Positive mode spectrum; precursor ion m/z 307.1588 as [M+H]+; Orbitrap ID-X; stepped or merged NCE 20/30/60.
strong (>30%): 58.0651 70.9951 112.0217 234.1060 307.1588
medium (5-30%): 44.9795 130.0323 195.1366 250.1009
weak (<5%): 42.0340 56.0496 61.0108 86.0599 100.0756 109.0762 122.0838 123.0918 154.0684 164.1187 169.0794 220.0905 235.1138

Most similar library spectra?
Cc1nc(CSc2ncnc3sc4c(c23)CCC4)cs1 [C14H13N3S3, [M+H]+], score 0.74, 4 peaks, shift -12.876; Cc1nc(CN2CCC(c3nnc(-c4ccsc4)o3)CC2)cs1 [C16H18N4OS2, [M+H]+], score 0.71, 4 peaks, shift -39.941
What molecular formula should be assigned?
C15H22N4OS
Top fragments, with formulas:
250.1009 C12H16N3OS+, 234.1060 C12H16N3S+, 195.1366 C10H17N3O+, 112.0217 C5H6NS+, 58.0651 C3H8N+
Propose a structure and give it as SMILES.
Cc1nc(Cn2nc(C)c(C3COCCN3C)c2C)cs1
